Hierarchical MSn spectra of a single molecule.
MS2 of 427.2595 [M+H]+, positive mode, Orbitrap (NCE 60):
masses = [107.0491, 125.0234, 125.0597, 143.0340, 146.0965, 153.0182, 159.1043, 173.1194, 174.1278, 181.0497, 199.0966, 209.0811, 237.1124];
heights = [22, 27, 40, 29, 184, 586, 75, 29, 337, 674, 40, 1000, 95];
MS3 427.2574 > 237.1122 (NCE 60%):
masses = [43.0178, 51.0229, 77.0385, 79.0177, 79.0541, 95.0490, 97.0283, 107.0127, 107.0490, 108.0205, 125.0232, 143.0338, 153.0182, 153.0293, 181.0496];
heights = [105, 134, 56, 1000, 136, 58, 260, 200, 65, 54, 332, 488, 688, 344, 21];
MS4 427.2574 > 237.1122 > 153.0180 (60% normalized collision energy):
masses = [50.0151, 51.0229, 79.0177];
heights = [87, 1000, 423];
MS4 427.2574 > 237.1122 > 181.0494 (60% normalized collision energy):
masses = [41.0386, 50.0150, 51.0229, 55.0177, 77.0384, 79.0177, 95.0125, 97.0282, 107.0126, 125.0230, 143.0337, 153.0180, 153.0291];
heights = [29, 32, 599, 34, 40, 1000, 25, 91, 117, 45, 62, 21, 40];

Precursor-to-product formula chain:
C25H35N2O4+ -(C12H18N2)-> C13H17O4+ -(C4H8)-> C9H9O4+
1. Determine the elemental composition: C25H34N2O4
2. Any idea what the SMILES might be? CCOc1cc(C(=O)NCCc2ccc3c(c2)CCCN3C)cc(OCC)c1OCC
